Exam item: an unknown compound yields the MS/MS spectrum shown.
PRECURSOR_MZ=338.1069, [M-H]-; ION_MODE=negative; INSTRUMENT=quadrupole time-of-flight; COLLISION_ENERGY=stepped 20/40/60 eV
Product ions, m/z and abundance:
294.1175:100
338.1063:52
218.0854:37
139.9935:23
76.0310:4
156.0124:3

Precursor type [M-H]-; M(neutral) = 338.1069 + 1.0073 = 339.1142 Da.
Elemental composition C16H21NO5S (+0.4 ppm, RDBE 7), picked from 64 formulas within 10 ppm.
Assign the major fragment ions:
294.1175 C15H20NO3S-, loss of carbon dioxide (CO2)
218.0854 C9H16NO3S-, loss of C7H4O2
139.9935 C6H4O2S-, loss of C10H16NO3
76.0310 C6H4-, loss of C10H16NO5S
Substructure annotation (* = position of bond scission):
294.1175 *c1ccc(S(=O)(=O)NC(C2CC2)C2CCCCO2)cc1
218.0854 *S(=O)(=O)NC(C1CC1)C1CCCCO1
139.9935 *c1ccc(S(*)(=O)=O)cc1
76.0310 *c1ccc(*)cc1
Record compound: 4-{[cyclopropyl(oxan-2-yl)methyl]sulfamoyl}benzoic acid [C16H21NO5S] O=C(O)c1ccc(S(=O)(=O)NC(C2CC2)C2CCCCO2)cc1
Stereochemistry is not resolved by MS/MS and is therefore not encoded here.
